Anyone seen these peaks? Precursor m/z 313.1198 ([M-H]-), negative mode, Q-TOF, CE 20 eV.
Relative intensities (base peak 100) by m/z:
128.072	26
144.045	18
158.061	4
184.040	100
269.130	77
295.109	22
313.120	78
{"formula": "C17H18N2O4", "smiles": "O=C(O)C1CCCCN1C(=O)Cn1ccc(=O)c2ccccc21"}
